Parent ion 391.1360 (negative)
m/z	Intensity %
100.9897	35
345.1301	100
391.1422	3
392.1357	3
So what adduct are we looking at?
[M+HCOO]-
Candidate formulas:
C15H21ClF2N4O (+1.7 ppm), C13H23N4O5P (-8.1 ppm), C10H18N8O6 (+8.3 ppm), C14H29Cl2FN2S (-10.0 ppm); 77 CHNOPSFCl formulas within 10 ppm
Deduce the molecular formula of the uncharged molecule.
C15H21ClF2N4O
Which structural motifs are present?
urea; pyrrolidine; pyrazole; aryl chloride
Inferred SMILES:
O=C(NC1CCC(C(F)F)CC1)N1CCC(n2cc(Cl)cn2)C1
Instrument:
Bruker timsTOF Pro 2
Energy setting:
20 eV
Collision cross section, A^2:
198.9
